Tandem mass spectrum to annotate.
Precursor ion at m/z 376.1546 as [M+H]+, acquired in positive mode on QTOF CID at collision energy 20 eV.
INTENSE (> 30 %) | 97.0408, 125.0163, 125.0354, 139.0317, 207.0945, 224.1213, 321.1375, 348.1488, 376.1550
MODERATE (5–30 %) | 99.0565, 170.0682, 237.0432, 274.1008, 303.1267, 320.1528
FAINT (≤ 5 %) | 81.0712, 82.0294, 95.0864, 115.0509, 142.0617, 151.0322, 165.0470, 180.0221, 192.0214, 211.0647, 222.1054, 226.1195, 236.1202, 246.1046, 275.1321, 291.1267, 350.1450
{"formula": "C18H22ClN5O2", "groups": "amide; benzene ring; aryl chloride", "smiles": "NC(=O)Cn1cc(C(=O)NCC2(c3cccc(Cl)c3)CCCCC2)nn1"}
